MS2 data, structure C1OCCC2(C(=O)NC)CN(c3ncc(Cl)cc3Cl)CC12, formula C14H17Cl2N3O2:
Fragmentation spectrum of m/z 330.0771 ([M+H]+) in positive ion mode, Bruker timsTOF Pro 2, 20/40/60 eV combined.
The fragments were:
mid-size peaks (5–30 %): 145.9568	162.9832	212.9987	227.0147	299.0356
big peaks (> 30 %): 174.9831	271.0410	330.0776
CCS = 169.5
